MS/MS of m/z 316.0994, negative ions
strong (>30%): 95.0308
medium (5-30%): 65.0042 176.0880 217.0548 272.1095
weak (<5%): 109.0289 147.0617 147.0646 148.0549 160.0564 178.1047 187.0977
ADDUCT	[M-H]-
FORMULA	C17H16FNO4
FRAGMENTS	217.0548 C12H8FNO2-; 176.0880 C11H11FN-; 95.0308 C6H4F-
NAME	5-{[cyclopropyl(4-fluorophenyl)methyl](methyl)carbamoyl}furan-3-carboxylic acid
SMILES	CN(C(=O)c1cc(C(=O)O)co1)C(c1ccc(F)cc1)C1CC1
INSTRUMENT	Bruker timsTOF Pro 2
COLLISION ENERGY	40 eV
CCS	185.1
